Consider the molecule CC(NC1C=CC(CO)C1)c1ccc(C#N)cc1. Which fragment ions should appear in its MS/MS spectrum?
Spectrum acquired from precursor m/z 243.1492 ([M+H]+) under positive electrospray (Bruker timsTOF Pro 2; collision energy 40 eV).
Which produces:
Small (up to 5%): m/z 97.066 [C6H9O+]
Medium (5 to 30%): m/z 103.055 [C8H7+], 104.050 [C7H6N+], 132.069 [C8H8N2+], 147.092 [C9H11N2+]
Large (over 30%): m/z 77.039 [C6H5+], 79.055 [C6H7+], 130.066 [C9H8N+]
Ion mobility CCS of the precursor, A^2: 162.1
